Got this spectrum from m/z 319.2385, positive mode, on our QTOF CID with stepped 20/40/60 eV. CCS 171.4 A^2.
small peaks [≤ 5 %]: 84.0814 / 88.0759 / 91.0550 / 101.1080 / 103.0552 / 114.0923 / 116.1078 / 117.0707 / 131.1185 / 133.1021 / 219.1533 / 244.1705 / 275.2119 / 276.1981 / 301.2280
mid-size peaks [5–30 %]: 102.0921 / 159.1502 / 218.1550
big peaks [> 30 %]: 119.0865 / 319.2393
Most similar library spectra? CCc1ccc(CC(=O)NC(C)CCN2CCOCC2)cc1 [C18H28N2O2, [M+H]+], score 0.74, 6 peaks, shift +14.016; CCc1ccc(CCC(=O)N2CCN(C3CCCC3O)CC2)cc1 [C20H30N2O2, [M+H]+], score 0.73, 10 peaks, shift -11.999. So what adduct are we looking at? [M+H]+. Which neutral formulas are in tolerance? C19H30N2O2 (+1.6 ppm), C18H35ClO2 (-4.2 ppm), C17H29F3N2 (+9.2 ppm); 11 CHNOPSFCl formulas within 10 ppm. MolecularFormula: C19H30N2O2. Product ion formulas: 276.1981 C17H26NO2+; 218.1550 C14H20NO+; 159.1502 C8H19N2O+; 119.0865 C9H11+; 102.0921 C5H12NO+. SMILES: Cc1ccc(CCC(=O)N2CCCN(C(C)CO)CC2)c(C)c1.
